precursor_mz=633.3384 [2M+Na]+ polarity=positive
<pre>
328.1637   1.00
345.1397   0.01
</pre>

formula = C16H23N3O3
fragments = 328.1637 C16H23N3NaO3+
instrument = Bruker timsTOF Pro 2
collision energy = 40 eV
ccs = 250.1
